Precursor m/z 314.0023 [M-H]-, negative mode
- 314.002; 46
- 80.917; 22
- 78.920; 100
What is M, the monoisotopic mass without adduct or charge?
315.0106
Neutral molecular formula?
C12H14BrNO4
Precursor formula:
C12H13BrNO4-
Connectivity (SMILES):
CC(C(=O)O)N(C)Cc1cc2c(cc1Br)OCO2
Instrument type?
Bruker timsTOF Pro 2
Which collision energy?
stepped 20/40/60 eV
Collision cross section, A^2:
166.8
